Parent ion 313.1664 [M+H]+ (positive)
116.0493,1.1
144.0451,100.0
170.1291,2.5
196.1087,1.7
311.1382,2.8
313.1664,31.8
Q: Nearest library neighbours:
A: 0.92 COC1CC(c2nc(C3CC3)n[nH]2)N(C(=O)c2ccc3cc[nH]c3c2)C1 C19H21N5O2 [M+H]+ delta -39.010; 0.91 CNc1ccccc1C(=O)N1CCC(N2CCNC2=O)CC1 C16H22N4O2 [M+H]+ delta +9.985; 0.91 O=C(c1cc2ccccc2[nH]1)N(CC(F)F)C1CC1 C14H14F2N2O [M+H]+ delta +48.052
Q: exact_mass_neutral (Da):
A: 312.1586
Q: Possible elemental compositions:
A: C8H22FN8O2P (+1.2 ppm), C17H20N4O2 (+1.6 ppm), C16H25ClN2O2 (-4.3 ppm), C12H21ClN8 (+4.3 ppm); 30 CHNOPSFCl formulas within 10 ppm
Q: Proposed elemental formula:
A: C17H20N4O2
Q: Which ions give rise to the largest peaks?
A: 144.0451 C9H6NO+
Q: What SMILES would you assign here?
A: O=C(c1ccc2[nH]ccc2c1)N1CCCC(N2CCNC2=O)C1
Q: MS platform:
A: Bruker timsTOF Pro 2
Q: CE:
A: 20 eV
Q: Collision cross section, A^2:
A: 171.7
